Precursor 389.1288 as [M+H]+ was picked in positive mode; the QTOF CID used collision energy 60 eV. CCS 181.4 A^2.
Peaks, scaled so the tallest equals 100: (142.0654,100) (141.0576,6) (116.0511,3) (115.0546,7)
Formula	C18H20N4O4S
Smiles	c1cc(CS(=O)(=O)NCC2CCC(c3nc(C)no3)O2)c2ncccc2c1
